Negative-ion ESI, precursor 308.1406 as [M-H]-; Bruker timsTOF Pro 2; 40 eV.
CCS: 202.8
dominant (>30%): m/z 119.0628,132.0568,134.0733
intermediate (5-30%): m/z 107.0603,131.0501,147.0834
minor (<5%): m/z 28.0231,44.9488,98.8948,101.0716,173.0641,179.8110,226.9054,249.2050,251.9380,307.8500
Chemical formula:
C18H19N3O2
Canonical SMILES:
COc1cccc(C2CC2C(=O)Nc2cnc(C3CC3)nc2)c1
